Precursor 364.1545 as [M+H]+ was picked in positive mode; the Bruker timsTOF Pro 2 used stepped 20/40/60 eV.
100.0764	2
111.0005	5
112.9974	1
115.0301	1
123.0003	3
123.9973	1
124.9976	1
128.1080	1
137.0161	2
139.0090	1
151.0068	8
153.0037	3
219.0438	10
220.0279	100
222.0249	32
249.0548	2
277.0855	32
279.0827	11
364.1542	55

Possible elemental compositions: C17H22ClN5O2 (+2.8 ppm), C14H26Cl2F3N3 (+4.5 ppm), C15H21ClF3N5 (+9.5 ppm); 79 CHNOPSFCl formulas within 10 ppm
Neutral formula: C17H22ClN5O2
Please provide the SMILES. Cc1nn(-c2cccc(Cl)c2)nc1C(=O)NCCCN1CCOCC1
